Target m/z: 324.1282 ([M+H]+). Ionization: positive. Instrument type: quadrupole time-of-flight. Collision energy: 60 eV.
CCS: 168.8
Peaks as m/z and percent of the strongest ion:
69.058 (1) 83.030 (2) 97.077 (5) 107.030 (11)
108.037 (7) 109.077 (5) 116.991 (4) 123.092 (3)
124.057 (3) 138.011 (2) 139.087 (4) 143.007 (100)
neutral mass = 323.1201
formula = C16H19ClFN3O
groups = tertiary amine, benzene ring, morpholine, pyrazole, aryl fluoride, aryl chloride
smiles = Cc1n[nH]c(C)c1C1COCCN1Cc1cc(F)ccc1Cl
name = 4-[(2-chloro-5-fluorophenyl)methyl]-3-(3,5-dimethyl-1H-pyrazol-4-yl)morpholine
